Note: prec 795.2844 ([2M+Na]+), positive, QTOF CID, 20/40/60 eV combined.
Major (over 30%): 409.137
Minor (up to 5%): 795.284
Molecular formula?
C20H22N2O6
